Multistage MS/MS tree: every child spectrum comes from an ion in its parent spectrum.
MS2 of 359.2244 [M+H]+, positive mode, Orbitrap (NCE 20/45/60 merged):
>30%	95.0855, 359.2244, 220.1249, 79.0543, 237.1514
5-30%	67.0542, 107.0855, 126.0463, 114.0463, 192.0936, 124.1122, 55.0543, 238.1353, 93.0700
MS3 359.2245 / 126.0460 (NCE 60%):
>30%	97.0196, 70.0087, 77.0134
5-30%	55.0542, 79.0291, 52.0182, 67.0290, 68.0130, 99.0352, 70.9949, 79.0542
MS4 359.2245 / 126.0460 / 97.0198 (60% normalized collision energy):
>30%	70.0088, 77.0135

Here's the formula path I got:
C20H28FN4O+, minus C15H23NO gives C5H5FN3+, minus CH3N gives C4H2FN2+
1. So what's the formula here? C20H27FN4O
2. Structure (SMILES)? c1c(F)ncnc1N1CCCC2(NC(=O)C3CC4CCCC43)CCCC12
